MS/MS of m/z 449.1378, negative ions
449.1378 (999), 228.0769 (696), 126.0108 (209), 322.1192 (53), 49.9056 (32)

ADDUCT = [M-H]-
FORMULA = C24H23ClN4O3
PRECURSOR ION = C24H22ClN4O3-
FRAGMENTS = 322.1192 C18H16N3O3-, 228.0769 C12H10N3O2-
GROUPS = amide; methoxy; nitrile; benzene ring; pyridine; piperidine; aryl chloride
NAME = N-(3-CHLOROPHENYL)-1-(3-CYANO-6,7-DIMETHOXYQUINOLIN-4-YL)PIPERIDINE-4-CARBOXAMIDE
SMILES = COc1cc2ncc(C#N)c(N3CCC(C(=O)Nc4cccc(Cl)c4)CC3)c2cc1OC
INSTRUMENT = Orbitrap ID-X
COLLISION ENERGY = NCE 20
